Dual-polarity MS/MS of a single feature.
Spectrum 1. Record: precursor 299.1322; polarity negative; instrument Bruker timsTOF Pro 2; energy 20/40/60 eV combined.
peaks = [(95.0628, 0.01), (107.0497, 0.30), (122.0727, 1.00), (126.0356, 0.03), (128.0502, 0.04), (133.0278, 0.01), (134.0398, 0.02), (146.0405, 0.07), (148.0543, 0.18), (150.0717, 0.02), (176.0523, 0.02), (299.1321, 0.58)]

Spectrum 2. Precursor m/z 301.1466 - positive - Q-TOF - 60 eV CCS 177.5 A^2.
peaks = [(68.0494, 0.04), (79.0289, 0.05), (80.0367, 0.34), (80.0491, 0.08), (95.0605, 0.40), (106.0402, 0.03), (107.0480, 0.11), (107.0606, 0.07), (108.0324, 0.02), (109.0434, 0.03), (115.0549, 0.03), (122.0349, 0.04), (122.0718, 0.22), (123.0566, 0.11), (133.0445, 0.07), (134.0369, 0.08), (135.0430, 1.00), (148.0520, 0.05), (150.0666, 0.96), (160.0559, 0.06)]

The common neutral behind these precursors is 300.1395 from 299.1322 as [M-H]-, 300.1393 from 301.1466 as [M+H]+.
FORMULA: C16H17FN4O
FRAGMENTS: from the [M+H]+ precursor, 150.0666 C7H8N3O+; 135.0430 C6H5N3O+; 122.0718 C6H8N3+; 95.0605 C5H7N2+; 80.0367 C4H4N2+
SMILES: CCc1ncc(NC(=O)N2CCc3ccc(F)cc3C2)cn1
NAME: N-(2-ethylpyrimidin-5-yl)-7-fluoro-1,2,3,4-tetrahydroisoquinoline-2-carboxamide
